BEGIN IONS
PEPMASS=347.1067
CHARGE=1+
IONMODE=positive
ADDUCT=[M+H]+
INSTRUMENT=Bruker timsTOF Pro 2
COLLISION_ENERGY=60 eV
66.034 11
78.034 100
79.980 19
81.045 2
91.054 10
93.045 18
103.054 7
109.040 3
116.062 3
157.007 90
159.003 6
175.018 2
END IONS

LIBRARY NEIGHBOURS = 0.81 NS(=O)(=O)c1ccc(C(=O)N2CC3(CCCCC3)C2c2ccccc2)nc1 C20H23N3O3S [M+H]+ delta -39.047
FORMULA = C17H18N2O4S
FRAGMENTS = 157.007 C5H5N2O2S+; 91.054 C7H7+; 79.980 H2NO2S+; 78.034 C5H4N+; 66.034 C4H4N+
SMILES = COC(=O)c1ccc(S(=O)(=O)NC2(c3ccccc3)CCC2)cn1
